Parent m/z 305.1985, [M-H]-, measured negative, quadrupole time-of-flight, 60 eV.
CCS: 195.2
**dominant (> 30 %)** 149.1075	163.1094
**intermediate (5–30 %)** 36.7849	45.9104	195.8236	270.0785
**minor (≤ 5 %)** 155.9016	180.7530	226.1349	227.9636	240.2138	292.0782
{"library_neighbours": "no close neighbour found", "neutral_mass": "306.2056", "candidate_formulas": "C16H26N4O2 (+0.7 ppm), C15H30O6 (+5.0 ppm), C12H22N10 (+9.4 ppm); 12 CHNOPSFCl formulas within 10 ppm", "formula": "C16H26N4O2", "fragments": "226.1349 C14H16N3-, 149.1075 C9H13N2-", "smiles": "CC1OCCNC1C(=O)Nc1cc(C2CCCCC2)nn1C"}
